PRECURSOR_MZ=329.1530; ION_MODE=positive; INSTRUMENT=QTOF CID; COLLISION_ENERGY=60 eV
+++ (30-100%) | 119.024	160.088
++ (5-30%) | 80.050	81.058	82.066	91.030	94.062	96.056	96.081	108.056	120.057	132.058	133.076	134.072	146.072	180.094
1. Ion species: [M+H]+
2. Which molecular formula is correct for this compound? C16H17FN6O
3. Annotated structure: CN(CC1CC(F)CN1c1ccncn1)C(=O)c1c[nH]c(C#N)c1
